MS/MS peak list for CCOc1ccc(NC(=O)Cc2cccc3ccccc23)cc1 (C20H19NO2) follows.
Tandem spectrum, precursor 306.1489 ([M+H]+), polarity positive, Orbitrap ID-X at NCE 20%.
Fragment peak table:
ms2:
  138.091: 48
  141.070: 42
  143.085: 4
  306.149: 100
